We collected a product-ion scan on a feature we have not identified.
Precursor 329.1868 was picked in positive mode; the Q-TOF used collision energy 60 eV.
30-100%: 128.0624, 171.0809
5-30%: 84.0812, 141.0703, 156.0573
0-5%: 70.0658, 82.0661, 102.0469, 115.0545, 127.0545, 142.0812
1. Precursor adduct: [M+H]+
2. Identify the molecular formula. C19H24N2O3
3. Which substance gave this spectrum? 3-methoxy-N-[(6-methoxynaphthalen-2-yl)methyl]piperidine-1-carboxamide
4. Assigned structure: COc1ccc2cc(CNC(=O)N3CCCC(OC)C3)ccc2c1
